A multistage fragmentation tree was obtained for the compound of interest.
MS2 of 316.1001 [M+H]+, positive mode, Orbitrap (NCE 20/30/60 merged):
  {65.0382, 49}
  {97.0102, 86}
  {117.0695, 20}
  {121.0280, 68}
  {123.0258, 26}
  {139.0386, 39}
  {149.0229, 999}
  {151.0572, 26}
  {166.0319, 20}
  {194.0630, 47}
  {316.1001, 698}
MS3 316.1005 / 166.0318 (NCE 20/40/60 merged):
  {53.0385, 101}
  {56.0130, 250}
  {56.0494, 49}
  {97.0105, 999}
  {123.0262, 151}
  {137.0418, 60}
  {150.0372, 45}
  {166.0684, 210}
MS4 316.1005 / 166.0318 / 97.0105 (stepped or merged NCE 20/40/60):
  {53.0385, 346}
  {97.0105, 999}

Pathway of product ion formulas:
C17H18NO3S+, minus C9H10O2 gives C8H8NOS+, minus C3H3NO gives C5H5S+
Provide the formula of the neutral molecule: C17H17NO3S
Write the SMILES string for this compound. O=C(c1ccc2c(c1)OCO2)N1CCC(c2cccs2)CC1
